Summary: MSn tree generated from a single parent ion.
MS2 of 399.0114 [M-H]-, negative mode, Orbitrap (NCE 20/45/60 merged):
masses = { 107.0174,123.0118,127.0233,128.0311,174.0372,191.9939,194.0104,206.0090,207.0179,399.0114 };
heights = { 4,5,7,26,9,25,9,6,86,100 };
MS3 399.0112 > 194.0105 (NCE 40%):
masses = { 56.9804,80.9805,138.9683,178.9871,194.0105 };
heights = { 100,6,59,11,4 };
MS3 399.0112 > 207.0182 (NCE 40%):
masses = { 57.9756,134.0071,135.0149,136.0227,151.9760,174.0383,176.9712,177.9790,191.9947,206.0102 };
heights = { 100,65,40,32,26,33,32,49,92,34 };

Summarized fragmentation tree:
C16H13F2N2O2S3- -(C7H5F2NO2S)-> C9H8NS2-
C16H13F2N2O2S3- -(C6H4F2NO2S)-> C10H9NS2-
1. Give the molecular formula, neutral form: C16H14F2N2O2S3
2. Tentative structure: CCc1nc(-c2cc(S(=O)(=O)Nc3ccc(F)cc3F)c(C)s2)cs1
